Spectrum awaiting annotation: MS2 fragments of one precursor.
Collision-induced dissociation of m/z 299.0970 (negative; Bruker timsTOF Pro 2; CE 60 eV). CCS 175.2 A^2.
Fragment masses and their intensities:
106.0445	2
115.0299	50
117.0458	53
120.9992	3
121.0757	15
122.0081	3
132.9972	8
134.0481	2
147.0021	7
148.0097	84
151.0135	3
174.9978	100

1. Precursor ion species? [M-H]-
2. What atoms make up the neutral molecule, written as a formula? C15H16N4OS
3. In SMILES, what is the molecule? Cc1n[nH]c(C)c1C(C)C(=O)Nc1ccc2sncc2c1
